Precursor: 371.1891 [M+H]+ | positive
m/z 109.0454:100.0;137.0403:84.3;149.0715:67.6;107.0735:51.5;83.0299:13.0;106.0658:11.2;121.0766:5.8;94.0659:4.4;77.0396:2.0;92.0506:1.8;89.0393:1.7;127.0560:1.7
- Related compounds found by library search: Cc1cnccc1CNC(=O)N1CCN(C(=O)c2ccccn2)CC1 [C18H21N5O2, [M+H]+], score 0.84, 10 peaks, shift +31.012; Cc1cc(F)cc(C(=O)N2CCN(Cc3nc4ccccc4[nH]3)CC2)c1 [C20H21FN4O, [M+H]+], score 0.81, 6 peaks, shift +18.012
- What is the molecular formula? C20H23FN4O2
- Seeing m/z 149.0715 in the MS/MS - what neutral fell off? C12H15FN2O
- Key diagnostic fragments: 109.0454 = fluorobenzyl
- Structure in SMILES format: Cc1ccc(C(=O)N2CCN(C(=O)NCc3ccncc3C)CC2)cc1F
- Name: 4-(3-fluoro-4-methylbenzoyl)-N-[(3-methylpyridin-4-yl)methyl]piperazine-1-carboxamide
- MS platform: Bruker timsTOF Pro 2
- Collision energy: 60 eV
- Collision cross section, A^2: 181.6
